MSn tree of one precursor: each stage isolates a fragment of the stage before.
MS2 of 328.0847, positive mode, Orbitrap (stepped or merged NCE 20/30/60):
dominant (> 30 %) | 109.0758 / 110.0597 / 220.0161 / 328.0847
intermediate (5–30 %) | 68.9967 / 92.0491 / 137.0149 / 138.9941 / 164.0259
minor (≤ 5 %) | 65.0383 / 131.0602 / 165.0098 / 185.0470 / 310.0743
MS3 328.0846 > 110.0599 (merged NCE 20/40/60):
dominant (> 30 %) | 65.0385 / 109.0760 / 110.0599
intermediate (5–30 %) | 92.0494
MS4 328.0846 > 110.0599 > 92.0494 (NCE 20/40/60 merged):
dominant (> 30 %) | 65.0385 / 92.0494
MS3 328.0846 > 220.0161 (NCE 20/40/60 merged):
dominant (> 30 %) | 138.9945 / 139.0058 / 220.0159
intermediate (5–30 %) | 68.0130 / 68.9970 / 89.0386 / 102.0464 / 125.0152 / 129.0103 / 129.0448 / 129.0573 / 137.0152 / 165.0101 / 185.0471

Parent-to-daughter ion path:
C17H15ClN3O2+ -(C6H8N2)-> C11H7ClNO2+
- How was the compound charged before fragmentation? [M+H]+
- Elemental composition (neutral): C17H14ClN3O2
- Structure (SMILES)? O=C(Cc1cc(-c2ccc(Cl)cc2)on1)NCc1ccccn1
